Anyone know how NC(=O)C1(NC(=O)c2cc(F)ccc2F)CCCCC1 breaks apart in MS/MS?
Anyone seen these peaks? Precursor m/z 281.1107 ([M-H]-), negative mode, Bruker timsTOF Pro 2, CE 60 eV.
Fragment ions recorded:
|| m/z || relative abundance ||
|| 93.015 || 100 ||
|| 73.009 || 26 ||
|| 113.021 || 7 ||
|| 72.001 || 2 ||
CCS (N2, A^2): 161.6
